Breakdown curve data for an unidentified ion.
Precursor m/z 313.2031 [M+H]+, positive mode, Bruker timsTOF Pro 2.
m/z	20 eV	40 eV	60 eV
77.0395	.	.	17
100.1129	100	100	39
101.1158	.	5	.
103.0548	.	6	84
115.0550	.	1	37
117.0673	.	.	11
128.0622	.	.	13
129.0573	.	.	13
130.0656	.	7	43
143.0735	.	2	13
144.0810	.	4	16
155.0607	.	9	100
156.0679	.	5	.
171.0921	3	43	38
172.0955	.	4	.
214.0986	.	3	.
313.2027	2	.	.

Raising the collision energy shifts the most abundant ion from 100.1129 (C6H14N+) to 155.0607 (C10H7N2+).
fragments: 171.0921 C11H11N2+, 155.0607 C10H7N2+, 100.1129 C6H14N+, 77.0395 C6H5+
formula: C18H24N4O
smiles: CCCN(C(=O)NCc1cccc(-c2cnn(C)c2)c1)C1CC1
name: 3-cyclopropyl-1-{[3-(1-methyl-1H-pyrazol-4-yl)phenyl]methyl}-3-propylurea
